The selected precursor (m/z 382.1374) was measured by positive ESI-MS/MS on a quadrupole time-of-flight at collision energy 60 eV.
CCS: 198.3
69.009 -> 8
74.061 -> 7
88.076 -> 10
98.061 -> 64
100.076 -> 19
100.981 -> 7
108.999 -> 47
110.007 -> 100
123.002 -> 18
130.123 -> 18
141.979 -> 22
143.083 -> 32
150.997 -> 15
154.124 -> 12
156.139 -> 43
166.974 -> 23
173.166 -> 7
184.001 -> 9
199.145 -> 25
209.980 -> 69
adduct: [M+H]+
formula: C16H23N5O2S2
fragments: 209.980 C7H4N3OS2+, 156.139 C9H18NO+, 98.061 C5H8NO+
groups: tertiary amine, urea, morpholine, thiophene
smiles: CC(C)CN1CCOC(CNC(=O)Nc2nnc(-c3ccsc3)s2)C1
